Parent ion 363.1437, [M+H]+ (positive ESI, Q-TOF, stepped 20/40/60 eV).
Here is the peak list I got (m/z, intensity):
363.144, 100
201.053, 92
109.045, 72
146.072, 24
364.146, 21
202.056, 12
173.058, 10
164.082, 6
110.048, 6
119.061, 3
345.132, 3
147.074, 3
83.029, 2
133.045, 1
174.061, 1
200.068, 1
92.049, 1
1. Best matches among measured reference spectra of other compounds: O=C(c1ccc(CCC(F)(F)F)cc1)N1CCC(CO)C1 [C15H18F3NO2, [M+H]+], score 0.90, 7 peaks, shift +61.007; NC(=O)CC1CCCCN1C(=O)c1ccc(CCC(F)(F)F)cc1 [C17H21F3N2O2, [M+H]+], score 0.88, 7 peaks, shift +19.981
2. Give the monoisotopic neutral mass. 362.1354
3. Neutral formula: C18H17F3N4O
4. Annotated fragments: 201.053 C10H8F3O+; 173.058 C9H8F3+; 146.072 C8H8N3+
5. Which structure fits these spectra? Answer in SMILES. Cc1[nH]c2ncnc(NC(=O)c3ccc(CCC(F)(F)F)cc3)c2c1C
